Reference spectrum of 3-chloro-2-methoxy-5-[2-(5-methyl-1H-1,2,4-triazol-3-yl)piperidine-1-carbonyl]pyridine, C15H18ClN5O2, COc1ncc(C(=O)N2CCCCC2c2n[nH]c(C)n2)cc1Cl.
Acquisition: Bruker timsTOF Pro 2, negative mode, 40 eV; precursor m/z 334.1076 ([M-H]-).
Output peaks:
148.0875 100 C8H10N3-
191.0939 56 C9H11N4O-
132.0560 29 C7H6N3-
185.0121 18 C7H6ClN2O2-
121.0643 9
142.0054 8 C6H5ClNO-
127.9904 8 C5H3ClNO-
334.1077 7 C15H17ClN5O2-
95.0488 6 C6H7O-
146.0719 5 C8H8N3-
111.9954 5 C5H3ClN-
136.0878 4 C7H10N3-
